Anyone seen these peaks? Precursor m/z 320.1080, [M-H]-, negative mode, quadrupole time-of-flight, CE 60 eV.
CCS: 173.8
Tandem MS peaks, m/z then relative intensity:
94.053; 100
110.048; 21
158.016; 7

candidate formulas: C15H19N3O3S (+1.8 ppm), C20H16FNO2 (-3.8 ppm), C12H23N3O3S2 (-8.7 ppm); 51 CHNOPSFCl formulas within 10 ppm
formula: C15H19N3O3S
fragments: 94.053 C5H6N2-
smiles: Cc1n[nH]c(C)c1S(=O)(=O)N1CCOC(c2ccccc2)C1
name: 4-[(3,5-dimethyl-1H-pyrazol-4-yl)sulfonyl]-2-phenylmorpholine
